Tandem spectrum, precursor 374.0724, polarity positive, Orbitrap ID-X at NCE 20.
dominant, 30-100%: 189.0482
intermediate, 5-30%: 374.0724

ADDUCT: [M+H]+
NEUTRAL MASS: 373.0652
FORMULA: C18H16ClN3O2S
FRAGMENTS: 189.0482 C10H9N2S+
GROUPS: amide; methoxy; benzene ring; pyridine; thiazole; aryl chloride
SMILES: COc1cc(Cl)cc(C(=O)NCCc2nc(-c3ccccn3)cs2)c1
